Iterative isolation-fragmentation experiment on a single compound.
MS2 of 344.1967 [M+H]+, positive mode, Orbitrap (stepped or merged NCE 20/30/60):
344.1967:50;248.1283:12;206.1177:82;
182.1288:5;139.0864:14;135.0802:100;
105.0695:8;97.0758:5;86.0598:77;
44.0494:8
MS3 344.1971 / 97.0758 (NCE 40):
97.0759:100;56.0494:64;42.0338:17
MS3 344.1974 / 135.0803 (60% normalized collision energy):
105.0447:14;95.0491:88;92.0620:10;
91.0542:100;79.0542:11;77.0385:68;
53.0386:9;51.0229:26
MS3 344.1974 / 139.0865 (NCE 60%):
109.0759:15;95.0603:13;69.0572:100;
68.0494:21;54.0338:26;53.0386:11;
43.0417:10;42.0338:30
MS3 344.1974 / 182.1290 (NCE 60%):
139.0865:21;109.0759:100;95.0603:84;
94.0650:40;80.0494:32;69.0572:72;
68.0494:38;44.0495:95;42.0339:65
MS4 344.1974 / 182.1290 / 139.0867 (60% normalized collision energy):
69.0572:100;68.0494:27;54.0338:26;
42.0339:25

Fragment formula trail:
C19H26N3O3+, minus C14H17NO3 gives C5H9N2+
C19H26N3O3+, minus C10H15N3O2 gives C9H11O+
C19H26N3O3+, minus C12H15NO2 gives C7H11N2O+
C19H26N3O3+, minus C10H10O2 gives C9H16N3O+, minus C2H5N gives C7H11N2O+
What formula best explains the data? C19H25N3O3
Please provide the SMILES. COc1cc(CC(=O)N2CCOCC2c2c(C)n[nH]c2C)ccc1C
Compound: 1-[3-(3,5-dimethyl-1H-pyrazol-4-yl)morpholin-4-yl]-2-(3-methoxy-4-methylphenyl)ethan-1-one
